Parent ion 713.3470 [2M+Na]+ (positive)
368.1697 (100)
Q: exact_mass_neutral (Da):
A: 345.1801
Q: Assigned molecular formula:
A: C17H23N5O3
Q: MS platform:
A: Bruker timsTOF Pro 2
Q: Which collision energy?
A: stepped 20/40/60 eV
Q: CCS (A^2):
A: 276.6
